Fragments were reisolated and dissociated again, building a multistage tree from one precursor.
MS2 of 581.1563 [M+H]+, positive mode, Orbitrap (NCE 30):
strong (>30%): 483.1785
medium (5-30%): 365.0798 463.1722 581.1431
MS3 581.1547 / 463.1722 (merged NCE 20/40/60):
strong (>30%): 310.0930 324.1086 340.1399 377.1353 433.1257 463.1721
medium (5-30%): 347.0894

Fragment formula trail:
C23H27FN6O9P+, minus FH4O4P gives C23H23N6O5+
FORMULA	C23H26FN6O9P
CLASS	Aniline and substituted anilines
SMILES	OP(=O)(O)OCN1C(=O)C(C)(C)Oc2ccc(Nc3nc(Nc4cc(OC)c(OC)c(OC)c4)ncc3F)nc21
NAME	Fostamatinib
